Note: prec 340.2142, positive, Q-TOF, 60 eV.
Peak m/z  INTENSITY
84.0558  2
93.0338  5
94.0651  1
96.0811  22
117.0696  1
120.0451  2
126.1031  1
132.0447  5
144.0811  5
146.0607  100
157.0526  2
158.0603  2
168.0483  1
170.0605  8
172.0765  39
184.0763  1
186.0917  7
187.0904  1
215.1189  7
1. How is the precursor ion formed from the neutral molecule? [M+H]+
2. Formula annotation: C19H25N5O
3. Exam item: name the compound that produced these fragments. 2-{1-[(5-methyl-4-propyl-4H-1,2,4-triazol-3-yl)methyl]piperidin-3-yl}-1,3-benzoxazole
4. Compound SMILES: CCCn1c(C)nnc1CN1CCCC(c2nc3ccccc3o2)C1
